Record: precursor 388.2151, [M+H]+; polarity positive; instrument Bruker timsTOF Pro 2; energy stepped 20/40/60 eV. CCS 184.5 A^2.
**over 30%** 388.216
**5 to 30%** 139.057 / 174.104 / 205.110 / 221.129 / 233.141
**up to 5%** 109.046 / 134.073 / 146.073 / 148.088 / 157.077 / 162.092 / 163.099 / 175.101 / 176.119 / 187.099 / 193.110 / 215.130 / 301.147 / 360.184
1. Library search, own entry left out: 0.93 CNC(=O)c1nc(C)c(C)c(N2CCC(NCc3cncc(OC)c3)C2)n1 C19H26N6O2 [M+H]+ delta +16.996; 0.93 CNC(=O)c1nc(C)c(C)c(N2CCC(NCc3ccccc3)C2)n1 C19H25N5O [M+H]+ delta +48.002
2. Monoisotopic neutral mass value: 387.2071
3. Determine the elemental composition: C20H26FN5O2
4. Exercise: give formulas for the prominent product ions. 301.147 C16H18FN4O+; 139.057 C8H8FO+; 109.046 C7H6F+
5. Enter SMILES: CNC(=O)c1nc(C)c(C)c(N2CCC(NCc3cc(F)cc(OC)c3)C2)n1
